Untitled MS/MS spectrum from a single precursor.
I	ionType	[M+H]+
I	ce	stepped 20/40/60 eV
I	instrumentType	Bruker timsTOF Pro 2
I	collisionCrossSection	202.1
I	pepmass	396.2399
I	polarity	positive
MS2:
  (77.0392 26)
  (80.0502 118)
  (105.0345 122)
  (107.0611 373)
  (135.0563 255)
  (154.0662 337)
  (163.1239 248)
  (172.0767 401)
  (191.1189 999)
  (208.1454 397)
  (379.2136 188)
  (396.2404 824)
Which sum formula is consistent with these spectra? C22H29N5O2
Proposed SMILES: c1ccc(N2CCC(NC(=O)c3cnn(CC(C)C)c3C3CC3)C2)c(C(N)=O)c1
Putative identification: N-[1-(2-carbamoylphenyl)pyrrolidin-3-yl]-5-cyclopropyl-1-(2-methylpropyl)-1H-pyrazole-4-carboxamide
